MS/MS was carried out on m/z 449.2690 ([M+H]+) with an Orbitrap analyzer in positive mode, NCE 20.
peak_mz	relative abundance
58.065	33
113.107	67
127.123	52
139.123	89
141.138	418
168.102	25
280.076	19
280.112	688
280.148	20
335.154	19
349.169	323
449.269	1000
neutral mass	448.2620
candidate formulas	C22H36N6O2S (-0.7 ppm), C22H42ClN2O3P (-1.0 ppm), C19H38Cl2N8 (+4.6 ppm); 51 CHNOPSFCl formulas within 5 ppm
formula	C22H36N6O2S
fragments	349.169 C17H25N4O2S+; 280.112 C13H18N3O2S+; 141.138 C8H17N2+
smiles	N1(CCCN(C)c2nc(CN(C)C)nc3sc(C(=O)OCC)c(C)c23)CCN(C)CC1
